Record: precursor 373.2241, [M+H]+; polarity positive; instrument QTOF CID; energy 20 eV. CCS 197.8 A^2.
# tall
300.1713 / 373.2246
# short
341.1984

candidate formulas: C20H28N4O3 (+1.8 ppm), C10H29FN10O2S (-3.1 ppm), C12H29FN6O6 (+9.6 ppm); 49 CHNOPSFCl formulas within 10 ppm
formula: C20H28N4O3
neutral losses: CH4O (methanol) to 341.1984
rdbe: 9
smiles: COC1(c2nc(Cc3ccccc3)no2)CCN(C(C)C(=O)N(C)C)CC1
name: 2-[4-(3-benzyl-1,2,4-oxadiazol-5-yl)-4-methoxypiperidin-1-yl]-N,N-dimethylpropanamide
